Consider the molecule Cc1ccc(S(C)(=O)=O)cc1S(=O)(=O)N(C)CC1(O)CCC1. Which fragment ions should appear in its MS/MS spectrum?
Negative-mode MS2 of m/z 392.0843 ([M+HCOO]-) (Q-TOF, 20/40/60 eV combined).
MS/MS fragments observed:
78.9851 258 CH3O2S-
106.0414 49
119.0734 85
169.0326 624 C8H9O2S-
183.0351 179
184.0199 31
185.0276 832
198.0589 167 C9H12NO2S-
211.0798 28
232.9945 769 C8H9O4S2-
254.0838 93
262.0208 999 C9H12NO4S2-
267.0931 71
282.1165 646
346.0779 925 C14H20NO5S2-
392.0849 31
Ion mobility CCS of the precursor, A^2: 195.5
